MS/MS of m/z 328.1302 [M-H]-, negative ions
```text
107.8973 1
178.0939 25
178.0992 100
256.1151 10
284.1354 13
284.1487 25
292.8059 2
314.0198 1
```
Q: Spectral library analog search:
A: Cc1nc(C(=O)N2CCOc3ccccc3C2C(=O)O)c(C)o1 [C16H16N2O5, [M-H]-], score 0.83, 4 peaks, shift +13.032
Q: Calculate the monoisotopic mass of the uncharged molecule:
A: 329.1376
Q: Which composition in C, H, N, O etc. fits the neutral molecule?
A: C17H19N3O4
Q: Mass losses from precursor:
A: CO2 (carbon dioxide) to 284.1354
Q: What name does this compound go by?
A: 4-(3-ethyl-1-methyl-1H-pyrazole-5-carbonyl)-2,3,4,5-tetrahydro-1,4-benzoxazepine-5-carboxylic acid
Q: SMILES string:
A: CCc1cc(C(=O)N2CCOc3ccccc3C2C(=O)O)n(C)n1
Q: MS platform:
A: Bruker timsTOF Pro 2
Q: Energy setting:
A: 20 eV
Q: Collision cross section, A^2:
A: 251.7
